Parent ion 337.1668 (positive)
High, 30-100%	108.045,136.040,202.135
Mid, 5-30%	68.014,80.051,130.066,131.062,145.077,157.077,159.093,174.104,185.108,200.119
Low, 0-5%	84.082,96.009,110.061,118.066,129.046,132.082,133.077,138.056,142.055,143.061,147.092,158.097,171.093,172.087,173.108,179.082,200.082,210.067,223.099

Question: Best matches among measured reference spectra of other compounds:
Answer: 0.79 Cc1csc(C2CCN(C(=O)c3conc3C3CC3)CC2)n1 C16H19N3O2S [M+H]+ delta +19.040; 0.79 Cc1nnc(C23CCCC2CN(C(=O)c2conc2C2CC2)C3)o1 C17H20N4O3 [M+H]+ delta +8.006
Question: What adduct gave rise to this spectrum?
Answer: [M+H]+
Question: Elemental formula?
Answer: C19H20N4O2
Question: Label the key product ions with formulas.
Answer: 202.135 C12H16N3+; 174.104 C10H12N3+; 159.093 C10H11N2+; 145.077 C9H9N2+; 136.040 C7H6NO2+; 131.062 C8H7N2+; 108.045 C6H6NO+; 68.014 C3H2NO+
Question: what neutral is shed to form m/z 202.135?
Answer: C7H5NO2
Question: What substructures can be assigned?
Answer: amide; aniline nitrogen; nitrile; benzene ring
Question: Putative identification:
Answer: 2-[4-(3-cyclopropyl-1,2-oxazole-4-carbonyl)-1,4-diazepan-1-yl]benzonitrile
Question: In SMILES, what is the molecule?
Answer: o1cc(C(=O)N2CCCN(c3ccccc3C#N)CC2)c(C2CC2)n1
Question: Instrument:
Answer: Bruker timsTOF Pro 2
Question: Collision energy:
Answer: 40 eV
Question: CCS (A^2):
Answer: 175.3
